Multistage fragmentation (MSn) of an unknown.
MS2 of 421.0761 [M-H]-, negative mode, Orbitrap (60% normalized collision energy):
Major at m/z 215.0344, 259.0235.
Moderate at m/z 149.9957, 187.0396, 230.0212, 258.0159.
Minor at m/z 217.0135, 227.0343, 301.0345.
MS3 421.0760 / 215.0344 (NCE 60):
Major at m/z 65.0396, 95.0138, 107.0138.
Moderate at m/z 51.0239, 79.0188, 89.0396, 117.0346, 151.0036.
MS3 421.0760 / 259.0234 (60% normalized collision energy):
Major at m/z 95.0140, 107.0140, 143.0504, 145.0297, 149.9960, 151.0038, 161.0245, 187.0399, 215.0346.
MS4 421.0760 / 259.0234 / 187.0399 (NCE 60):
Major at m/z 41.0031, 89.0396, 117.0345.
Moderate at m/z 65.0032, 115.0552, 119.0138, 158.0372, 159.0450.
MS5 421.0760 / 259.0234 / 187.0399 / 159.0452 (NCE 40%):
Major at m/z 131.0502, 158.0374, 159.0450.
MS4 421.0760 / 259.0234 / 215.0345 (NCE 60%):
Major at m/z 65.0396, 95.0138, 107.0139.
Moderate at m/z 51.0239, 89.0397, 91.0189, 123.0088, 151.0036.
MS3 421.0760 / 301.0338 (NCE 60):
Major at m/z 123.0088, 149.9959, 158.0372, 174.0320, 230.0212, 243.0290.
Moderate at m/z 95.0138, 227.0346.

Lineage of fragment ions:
C19H17O11-, minus C7H10O7 gives C12H7O4-
C19H17O11-, minus C6H10O5 gives C13H7O6-, minus CO2 gives C12H7O4-
C19H17O11-, minus C4H8O4 gives C15H9O7-
Q: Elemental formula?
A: C19H18O11
Q: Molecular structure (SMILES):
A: O=c1c2c(O)cc(OC3OC(CO)C(O)C(O)C3O)cc2oc2c(O)ccc(O)c12
